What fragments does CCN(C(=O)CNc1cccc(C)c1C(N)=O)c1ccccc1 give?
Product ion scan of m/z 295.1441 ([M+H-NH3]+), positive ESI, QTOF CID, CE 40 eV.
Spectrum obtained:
+++ (>30%): 132.045 [C8H6NO+],160.077 [C10H10NO+] | ++ (5-30%): 91.054 [C7H7+],104.050 [C7H6N+],106.066 [C7H8N+],117.058 [C8H7N+],132.081 [C9H10N+],145.053 [C9H7NO+],146.061 [C9H8NO+] | + (<5%): 77.039 [C6H5+],105.070 [C8H9+],115.055,120.046 [C7H6NO+],148.076 [C9H10NO+],174.056 [C10H8NO2+]
